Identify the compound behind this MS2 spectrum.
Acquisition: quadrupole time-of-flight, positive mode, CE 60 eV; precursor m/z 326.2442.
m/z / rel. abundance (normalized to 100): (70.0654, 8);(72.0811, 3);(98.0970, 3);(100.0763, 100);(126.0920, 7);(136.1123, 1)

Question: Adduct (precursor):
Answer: [M+H]+
Question: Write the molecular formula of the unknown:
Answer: C17H31N3O3
Question: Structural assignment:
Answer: N1(CC(=O)N(C)C2CCCC2N2CCC(OC)C2)CCOCC1
